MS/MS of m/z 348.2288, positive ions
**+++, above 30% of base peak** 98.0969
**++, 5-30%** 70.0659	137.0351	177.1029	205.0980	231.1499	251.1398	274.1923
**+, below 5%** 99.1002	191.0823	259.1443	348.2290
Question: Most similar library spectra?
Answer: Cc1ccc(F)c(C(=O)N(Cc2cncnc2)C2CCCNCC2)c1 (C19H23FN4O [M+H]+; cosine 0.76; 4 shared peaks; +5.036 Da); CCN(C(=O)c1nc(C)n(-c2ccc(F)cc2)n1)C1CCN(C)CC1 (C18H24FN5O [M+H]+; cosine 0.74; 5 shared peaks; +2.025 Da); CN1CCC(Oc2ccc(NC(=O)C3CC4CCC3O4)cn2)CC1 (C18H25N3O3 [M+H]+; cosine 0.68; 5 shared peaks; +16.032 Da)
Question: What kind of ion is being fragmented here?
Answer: [M+H]+
Question: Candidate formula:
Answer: C19H29N3O3
Question: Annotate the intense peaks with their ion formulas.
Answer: 251.1398 C13H19N2O3+; 205.0980 C11H13N2O2+; 177.1029 C10H13N2O+; 137.0351 C6H5N2O2+; 98.0969 C6H12N+
Question: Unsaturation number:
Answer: 7
Question: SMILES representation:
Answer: CCOC1(C(=O)Nc2ccc(OC3CCN(C)CC3)nc2)CCCC1
Question: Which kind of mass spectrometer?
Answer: Bruker timsTOF Pro 2
Question: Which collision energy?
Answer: 40 eV
Question: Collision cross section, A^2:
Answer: 202.6
